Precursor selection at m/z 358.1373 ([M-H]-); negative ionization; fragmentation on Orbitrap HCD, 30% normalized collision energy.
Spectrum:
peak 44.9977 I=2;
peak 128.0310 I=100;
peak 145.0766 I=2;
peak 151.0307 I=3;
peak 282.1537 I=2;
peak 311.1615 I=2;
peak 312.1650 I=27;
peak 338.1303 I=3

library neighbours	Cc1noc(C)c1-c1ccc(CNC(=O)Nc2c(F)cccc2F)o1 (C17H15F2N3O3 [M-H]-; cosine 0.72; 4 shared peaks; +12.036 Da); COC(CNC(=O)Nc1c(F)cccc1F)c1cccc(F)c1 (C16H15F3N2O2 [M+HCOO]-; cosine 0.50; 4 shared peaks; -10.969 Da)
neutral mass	359.1445
formula	C19H19F2N3O2
fragments	338.1303 C19H17FN3O2-; 128.0310 C6H4F2N-
rdbe	11
smiles	Cc1ccc(N2CC(CNC(=O)Nc3c(F)cccc3F)CC2=O)cc1
